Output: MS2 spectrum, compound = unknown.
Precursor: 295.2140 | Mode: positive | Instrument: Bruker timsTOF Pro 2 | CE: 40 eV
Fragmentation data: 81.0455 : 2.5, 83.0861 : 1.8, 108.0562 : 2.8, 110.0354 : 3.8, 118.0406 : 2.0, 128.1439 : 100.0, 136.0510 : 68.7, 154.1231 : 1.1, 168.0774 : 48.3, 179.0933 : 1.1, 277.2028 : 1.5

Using [M+H]+, the arithmetic 295.2140 - 1.0073 gives 294.2067 Da for M.
11 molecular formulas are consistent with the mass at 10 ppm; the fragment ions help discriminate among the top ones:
C8H26N10S +1.6 ppm, 95%
C13H31N2O3P -1.7 ppm, 98%
C14H31ClN2O2 -2.3 ppm, 97%
C15H26N4O2 +3.9 ppm, 99%
C10H27ClN8 +6.8 ppm, 96%
best_formula=C15H26N4O2 ppm_error=+3.9 rdbe=5
Assigned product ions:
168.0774 C7H10N3O2+, loss of C8H17N
136.0510 C6H6N3O+, loss of C9H21NO
128.1439 C8H18N+, loss of C7H9N3O2
110.0354 C4H4N3O+, loss of C11H23NO
Structure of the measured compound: N-[1-(2-methoxyethyl)-1H-pyrazol-3-yl]-4-(propan-2-yl)piperidine-1-carboxamide, C15H26N4O2, COCCn1ccc(NC(=O)N2CCC(C(C)C)CC2)n1.
